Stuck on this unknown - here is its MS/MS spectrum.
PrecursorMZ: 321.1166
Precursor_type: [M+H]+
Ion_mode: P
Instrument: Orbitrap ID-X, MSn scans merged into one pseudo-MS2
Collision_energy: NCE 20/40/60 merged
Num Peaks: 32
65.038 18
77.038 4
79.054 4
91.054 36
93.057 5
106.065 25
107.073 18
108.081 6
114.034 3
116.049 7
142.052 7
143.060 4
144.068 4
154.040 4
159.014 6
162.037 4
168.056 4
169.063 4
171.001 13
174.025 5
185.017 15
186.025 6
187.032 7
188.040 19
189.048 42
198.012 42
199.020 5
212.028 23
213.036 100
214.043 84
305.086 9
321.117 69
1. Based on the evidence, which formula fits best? C18H16N4S
2. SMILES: Cc1cccc(Nc2ncnc3c2sc2c(C)cc(C)nc23)c1
